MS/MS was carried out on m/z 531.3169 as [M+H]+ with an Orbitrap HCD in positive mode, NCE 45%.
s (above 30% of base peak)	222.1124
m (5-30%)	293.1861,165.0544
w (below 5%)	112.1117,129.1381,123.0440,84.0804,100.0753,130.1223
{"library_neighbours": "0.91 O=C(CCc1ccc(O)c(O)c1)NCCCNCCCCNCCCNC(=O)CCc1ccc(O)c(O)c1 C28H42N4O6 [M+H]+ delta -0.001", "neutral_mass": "530.3104", "formula": "C28H42N4O6", "precursor_ion": "C28H43N4O6+", "rdbe": "10", "class": "Phenols", "np_class": "Alkaloids; Ornithine alkaloids", "groups": "amide; phenol; primary amine; secondary amine; benzene ring", "smiles": "NCCCN(CCCCNCCCNC(=O)CCc1ccc(O)c(O)c1)C(=O)CCc1ccc(O)c(O)c1", "name": "Kukoamine B"}
